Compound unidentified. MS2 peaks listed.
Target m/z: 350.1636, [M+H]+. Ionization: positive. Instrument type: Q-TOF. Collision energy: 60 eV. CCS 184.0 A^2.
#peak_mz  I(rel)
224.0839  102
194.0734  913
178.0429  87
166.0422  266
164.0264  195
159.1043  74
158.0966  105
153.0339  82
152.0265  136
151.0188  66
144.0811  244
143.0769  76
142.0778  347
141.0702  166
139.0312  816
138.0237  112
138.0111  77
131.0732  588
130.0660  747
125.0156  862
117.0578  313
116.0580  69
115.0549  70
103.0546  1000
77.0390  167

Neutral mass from [M+H]+: 350.1636 - 1.0073 = 349.1563 Da.
54 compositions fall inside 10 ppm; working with C18H24ClN3O2 (+1.8 ppm; RDBE 8).
Here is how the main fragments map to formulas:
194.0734 C11H13ClN+, loss of C7H12N2O2
139.0312 C8H8Cl+, loss of C10H17N3O2
130.0660 C9H8N+, loss of C9H17ClN2O2
125.0156 C7H6Cl+, loss of C11H19N3O2; chlorobenzyl
103.0546 C8H7+, loss of C10H18ClN3O2
Give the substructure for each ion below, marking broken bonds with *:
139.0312 *CC(*)c1cccc(Cl)c1
125.0156 *C(*)c1cccc(Cl)c1
Everything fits 3-[2-(3-chlorophenyl)-5-methylmorpholin-4-yl]-N-(2-cyanoethyl)-N-methylpropanamide, C18H24ClN3O2, SMILES CC1COC(c2cccc(Cl)c2)CN1CCC(=O)N(C)CCC#N.
